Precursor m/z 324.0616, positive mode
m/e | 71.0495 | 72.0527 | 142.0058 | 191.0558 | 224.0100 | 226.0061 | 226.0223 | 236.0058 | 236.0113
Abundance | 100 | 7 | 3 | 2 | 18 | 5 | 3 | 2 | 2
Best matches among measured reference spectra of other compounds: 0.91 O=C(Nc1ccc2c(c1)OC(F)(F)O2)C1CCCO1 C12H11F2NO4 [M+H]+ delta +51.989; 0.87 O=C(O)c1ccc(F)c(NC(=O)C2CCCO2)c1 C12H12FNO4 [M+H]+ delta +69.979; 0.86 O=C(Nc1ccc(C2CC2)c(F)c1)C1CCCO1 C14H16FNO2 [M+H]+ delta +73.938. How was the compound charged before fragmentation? [M+H]+. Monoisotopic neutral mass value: 323.0536. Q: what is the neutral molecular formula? C13H13ClF3NO3. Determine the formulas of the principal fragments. 226.0223 C11H7ClF2N+, 224.0100 C10H7ClNO3+, 142.0058 C6H5ClNO+, 71.0495 C4H7O+. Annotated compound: N-[3-chloro-4-(2,2,2-trifluoroethoxy)phenyl]oxolane-2-carboxamide. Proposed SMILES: O=C(Nc1ccc(OCC(F)(F)F)c(Cl)c1)C1CCCO1. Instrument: Bruker timsTOF Pro 2. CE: 40 eV. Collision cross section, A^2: 171.8.
